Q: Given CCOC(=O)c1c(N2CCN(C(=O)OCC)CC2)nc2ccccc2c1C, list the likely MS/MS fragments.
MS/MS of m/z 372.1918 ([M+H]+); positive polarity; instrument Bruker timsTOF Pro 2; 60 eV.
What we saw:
m/z, Height, annotation
142.0655, 360, C10H8N+
171.0923, 405, C11H11N2+
183.0921, 508, C12H11N2+
197.0716, 314, C12H9N2O+
199.0870, 604, C12H11N2O+
211.0870, 999, C13H11N2O+
225.1024, 368, C14H13N2O+
236.1186, 328, C15H14N3+
CCS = 186.9
